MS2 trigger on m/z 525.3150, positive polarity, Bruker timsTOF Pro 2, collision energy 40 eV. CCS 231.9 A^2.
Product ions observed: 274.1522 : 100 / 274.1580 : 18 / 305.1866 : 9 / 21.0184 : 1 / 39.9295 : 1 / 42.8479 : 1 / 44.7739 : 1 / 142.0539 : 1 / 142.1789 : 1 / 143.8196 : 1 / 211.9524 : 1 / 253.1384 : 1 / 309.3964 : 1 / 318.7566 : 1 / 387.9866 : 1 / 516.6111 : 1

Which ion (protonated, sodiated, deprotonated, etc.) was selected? [2M+Na]+. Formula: C13H21N3O2. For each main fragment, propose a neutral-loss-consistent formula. 274.1522 C13H21N3NaO2+. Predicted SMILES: Cn1cc(C(=O)NCC2(O)CCCCCC2)cn1.
